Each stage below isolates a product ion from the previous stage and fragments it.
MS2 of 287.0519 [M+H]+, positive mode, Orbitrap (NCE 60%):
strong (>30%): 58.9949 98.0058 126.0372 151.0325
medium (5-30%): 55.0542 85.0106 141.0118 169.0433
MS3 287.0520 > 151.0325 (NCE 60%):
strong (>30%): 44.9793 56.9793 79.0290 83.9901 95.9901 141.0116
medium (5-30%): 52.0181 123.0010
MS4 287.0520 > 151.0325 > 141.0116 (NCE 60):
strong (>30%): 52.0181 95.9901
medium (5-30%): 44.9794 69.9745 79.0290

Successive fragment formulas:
C11H15N2O3S2+ -(C4H8O3S)-> C7H7N2S+
formula: C11H14N2O3S2
smiles: O=C(NS(=O)(=O)C1CCC1)c1cnc(C2CC2)s1
